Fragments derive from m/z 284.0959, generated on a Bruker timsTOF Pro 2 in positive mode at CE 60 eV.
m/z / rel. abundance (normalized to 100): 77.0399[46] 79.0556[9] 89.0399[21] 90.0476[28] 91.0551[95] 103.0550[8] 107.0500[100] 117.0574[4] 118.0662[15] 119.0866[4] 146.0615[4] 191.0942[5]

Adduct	[M+H]+
Neutral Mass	283.0878
Diagnostic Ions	91.0551 = benzyl/tropylium; 77.0399 = phenyl
Formula	C13H17NO4S
Rdbe	6
Smiles	CCS(=O)(=O)c1ccc(CC(=O)N2CC(O)C2)cc1
Name	2-[4-(ethanesulfonyl)phenyl]-1-(3-hydroxyazetidin-1-yl)ethan-1-one
